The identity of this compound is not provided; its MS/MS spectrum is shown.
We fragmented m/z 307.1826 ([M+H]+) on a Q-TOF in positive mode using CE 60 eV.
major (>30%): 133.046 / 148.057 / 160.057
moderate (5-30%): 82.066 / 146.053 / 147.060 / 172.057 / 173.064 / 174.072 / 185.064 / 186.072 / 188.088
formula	C17H23FN2O2
smiles	COC(CN1CCC(c2c[nH]c3cc(F)ccc23)CC1)OC
name	3-[1-(2,2-dimethoxyethyl)piperidin-4-yl]-6-fluoro-1H-indole
